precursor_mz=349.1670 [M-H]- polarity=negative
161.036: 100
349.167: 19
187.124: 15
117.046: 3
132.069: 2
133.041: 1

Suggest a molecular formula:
C20H22N4O2
Composition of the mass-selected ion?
C20H21N4O2-
Total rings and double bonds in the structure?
12
2D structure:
O=C(NCC(=O)N1CCN(CC2CC2)c2ccccc21)c1cccnc1
Instrument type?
Bruker timsTOF Pro 2
CE:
20 eV
CCS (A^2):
185.5
